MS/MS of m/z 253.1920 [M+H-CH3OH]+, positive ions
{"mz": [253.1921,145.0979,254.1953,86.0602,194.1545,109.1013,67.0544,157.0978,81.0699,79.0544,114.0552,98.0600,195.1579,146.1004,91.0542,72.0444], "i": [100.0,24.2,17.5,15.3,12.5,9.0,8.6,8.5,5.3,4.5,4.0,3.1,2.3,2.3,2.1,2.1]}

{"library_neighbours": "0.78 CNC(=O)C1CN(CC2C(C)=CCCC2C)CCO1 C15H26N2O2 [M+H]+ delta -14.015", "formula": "C15H28N2O3", "precursor_ion": "C14H25N2O2+", "fragments": "194.1545 C12H20NO+; 145.0979 C6H13N2O2+; 86.0602 C4H8NO+", "smiles": "C1CCCC(CN2CCOC(C(=O)NC)C2)(OC)CC1", "instrument": "Bruker timsTOF Pro 2", "collision_energy": "stepped 20/40/60 eV", "ccs": "159.8"}
